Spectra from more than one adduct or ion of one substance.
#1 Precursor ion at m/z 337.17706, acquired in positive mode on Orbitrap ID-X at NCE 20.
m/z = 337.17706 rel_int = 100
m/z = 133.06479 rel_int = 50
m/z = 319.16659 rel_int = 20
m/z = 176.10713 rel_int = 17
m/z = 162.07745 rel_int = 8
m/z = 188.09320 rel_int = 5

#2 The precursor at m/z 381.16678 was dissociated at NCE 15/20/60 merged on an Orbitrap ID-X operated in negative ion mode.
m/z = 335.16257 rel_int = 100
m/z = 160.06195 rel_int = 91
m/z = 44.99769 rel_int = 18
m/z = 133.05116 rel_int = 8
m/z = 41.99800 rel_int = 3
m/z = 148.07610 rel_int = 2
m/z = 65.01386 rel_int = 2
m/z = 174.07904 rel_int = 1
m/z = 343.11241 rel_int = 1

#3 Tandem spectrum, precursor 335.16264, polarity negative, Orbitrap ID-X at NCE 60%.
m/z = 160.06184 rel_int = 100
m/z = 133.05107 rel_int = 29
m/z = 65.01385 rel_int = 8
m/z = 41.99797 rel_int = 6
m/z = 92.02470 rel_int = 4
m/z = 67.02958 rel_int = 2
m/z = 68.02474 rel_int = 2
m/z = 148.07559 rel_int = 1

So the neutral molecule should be 336.1698 from 337.17706 as [M+H]+; 336.1686 from 381.16678 as [M+HCOO]-; 336.1699 from 335.16264 as [M-H]-.
What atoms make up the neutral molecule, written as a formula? C18H20N6O. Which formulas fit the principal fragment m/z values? from the [M+HCOO]- precursor, 160.06195 C7H6N5-, 133.05116 C6H5N4-. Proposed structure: CCc1ccc(C(=O)NCCNc2cc(-n3cccn3)ncn2)cc1.
